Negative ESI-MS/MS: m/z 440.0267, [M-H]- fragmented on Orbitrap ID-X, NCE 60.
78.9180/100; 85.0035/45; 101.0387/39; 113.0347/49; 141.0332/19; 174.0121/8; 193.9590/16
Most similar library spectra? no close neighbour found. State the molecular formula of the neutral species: C20H16BrN3O4. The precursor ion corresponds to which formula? C20H15BrN3O4-. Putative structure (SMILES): CCOC(=O)C1=NNC2(c3ccccc3)C(=O)N(c3cccc(Br)c3)C(=O)C12.
